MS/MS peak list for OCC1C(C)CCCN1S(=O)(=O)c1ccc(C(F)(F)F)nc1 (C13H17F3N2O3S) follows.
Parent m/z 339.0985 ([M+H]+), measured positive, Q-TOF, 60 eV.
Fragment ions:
tall (>30%): 75.0046	101.0209	116.0305	127.0237	128.0313	136.0376	144.0268	146.0224 [C6H3F3N+]	147.0304 | medium (5-30%): 70.0653 [C4H8N+]	77.0389 [C6H5+]	81.0699 [C6H9+]	82.0654 [C5H8N+]	91.0548 [C7H7+]	98.0969 [C6H12N+]	110.0970 [C7H12N+]	126.0163	128.1080 [C7H14NO+]	135.0295	143.0427
